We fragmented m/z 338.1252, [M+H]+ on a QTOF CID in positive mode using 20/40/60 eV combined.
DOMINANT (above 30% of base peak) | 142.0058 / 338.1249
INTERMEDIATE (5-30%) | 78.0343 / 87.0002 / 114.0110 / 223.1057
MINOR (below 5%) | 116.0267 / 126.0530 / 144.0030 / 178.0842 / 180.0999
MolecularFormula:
C14H19ClF3N3O
Report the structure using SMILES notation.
N1(CC(F)(F)F)CCCC(CNC(=O)c2cc(Cl)cn2C)C1
